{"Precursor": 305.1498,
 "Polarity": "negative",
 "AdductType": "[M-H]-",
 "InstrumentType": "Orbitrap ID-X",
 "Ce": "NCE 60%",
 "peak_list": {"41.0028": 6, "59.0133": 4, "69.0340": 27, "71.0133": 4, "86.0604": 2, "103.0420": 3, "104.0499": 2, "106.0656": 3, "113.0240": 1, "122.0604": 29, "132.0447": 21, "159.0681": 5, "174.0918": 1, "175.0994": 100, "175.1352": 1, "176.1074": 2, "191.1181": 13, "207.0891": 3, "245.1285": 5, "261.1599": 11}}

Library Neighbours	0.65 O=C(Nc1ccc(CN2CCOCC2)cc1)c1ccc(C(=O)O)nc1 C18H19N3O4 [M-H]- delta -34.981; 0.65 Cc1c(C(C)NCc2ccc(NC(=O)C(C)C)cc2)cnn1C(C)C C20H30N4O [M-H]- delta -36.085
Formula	C16H22N2O4
Precursor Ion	C16H21N2O4-
Fragments	261.1599 C15H21N2O2-; 191.1181 C11H15N2O-; 175.0994 C11H13NO-; 159.0681 C10H9NO-; 132.0447 C8H6NO-; 122.0604 C7H8NO-; 69.0340 C4H5O-; 41.0028 C2HO-
Neutral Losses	CO2 (carbon dioxide) to 261.1599
Name	5-{[4-(morpholin-4-ylmethyl)phenyl]amino}-5-oxopentanoic acid
Smiles	O=C(O)CCCC(=O)Nc1ccc(CN2CCOCC2)cc1
